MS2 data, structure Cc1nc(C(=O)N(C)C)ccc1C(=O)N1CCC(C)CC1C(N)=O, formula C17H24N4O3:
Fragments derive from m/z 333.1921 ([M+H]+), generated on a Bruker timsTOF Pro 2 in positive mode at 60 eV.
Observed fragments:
- tall (> 30 %): 98.097 [C6H12N+]
- medium (5–30 %): 72.044 [C3H6NO+] 92.050 [C6H6N+] 94.066 [C6H8N+] 120.045 [C7H6NO+] 122.060 [C7H8NO+] 141.103 [C7H13N2O+] 163.087 [C9H11N2O+]
CCS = 183.7
